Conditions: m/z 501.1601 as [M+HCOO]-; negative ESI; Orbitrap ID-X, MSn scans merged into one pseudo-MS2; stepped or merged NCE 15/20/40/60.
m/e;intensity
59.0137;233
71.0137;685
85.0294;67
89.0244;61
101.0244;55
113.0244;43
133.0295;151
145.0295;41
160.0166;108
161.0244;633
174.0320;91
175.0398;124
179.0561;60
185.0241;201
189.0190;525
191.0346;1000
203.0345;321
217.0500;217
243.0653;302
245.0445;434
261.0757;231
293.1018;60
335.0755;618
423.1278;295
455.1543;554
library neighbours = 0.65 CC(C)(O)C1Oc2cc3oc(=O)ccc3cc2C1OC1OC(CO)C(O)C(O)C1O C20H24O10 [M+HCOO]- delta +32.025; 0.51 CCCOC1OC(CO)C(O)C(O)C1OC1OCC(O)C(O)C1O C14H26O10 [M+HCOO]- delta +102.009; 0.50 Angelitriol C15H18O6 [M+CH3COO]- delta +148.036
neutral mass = 456.1632
formula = C21H28O11
fragments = 455.1543 C21H27O11-, 335.0755 C16H15O8-, 245.0445 C13H9O5-, 161.0244 C9H5O3-, 71.0137 C3H3O2-
diagnostic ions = 59.0137 = acetate or sugar cross-ring ion
class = Fatty Acyls / Fatty acyl glycosides
smiles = c1(=O)ccc2cc(C(OC3OC(CO)C(O)C(O)C3O)C(O)C(C)(C)O)c(OC)cc2o1
